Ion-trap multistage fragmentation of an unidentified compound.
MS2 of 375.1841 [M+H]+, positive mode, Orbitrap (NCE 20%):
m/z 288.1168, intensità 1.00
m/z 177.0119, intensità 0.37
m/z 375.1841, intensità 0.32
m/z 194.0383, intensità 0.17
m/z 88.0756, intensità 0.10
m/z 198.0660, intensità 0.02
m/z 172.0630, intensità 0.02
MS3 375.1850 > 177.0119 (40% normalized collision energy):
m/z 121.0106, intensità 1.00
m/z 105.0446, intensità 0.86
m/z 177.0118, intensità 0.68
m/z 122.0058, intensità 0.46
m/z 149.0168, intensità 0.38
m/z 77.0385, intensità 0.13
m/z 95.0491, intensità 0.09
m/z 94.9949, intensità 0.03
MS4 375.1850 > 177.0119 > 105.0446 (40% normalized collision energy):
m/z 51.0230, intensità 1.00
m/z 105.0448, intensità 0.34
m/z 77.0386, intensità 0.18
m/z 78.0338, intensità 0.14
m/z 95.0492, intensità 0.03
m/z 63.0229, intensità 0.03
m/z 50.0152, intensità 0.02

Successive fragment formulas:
C19H27N4O2S+ -(C11H22N2O)-> C8H5N2OS+
formula: C19H26N4O2S
smiles: CC(NC(=O)c1ccc(-c2ccn[nH]2)s1)C1(N2CCOCC2)CCCC1
